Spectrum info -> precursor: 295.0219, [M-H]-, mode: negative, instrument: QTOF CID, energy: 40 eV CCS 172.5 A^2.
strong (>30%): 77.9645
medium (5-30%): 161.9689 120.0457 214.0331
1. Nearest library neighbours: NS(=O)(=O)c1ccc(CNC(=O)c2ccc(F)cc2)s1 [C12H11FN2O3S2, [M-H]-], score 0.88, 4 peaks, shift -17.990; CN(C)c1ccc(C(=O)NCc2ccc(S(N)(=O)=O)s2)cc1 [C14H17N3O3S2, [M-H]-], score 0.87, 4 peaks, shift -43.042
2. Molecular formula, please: C12H12N2O3S2
3. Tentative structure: NS(=O)(=O)c1ccc(CNC(=O)c2ccccc2)s1
4. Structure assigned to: N-[(5-sulfamoylthiophen-2-yl)methyl]benzamide
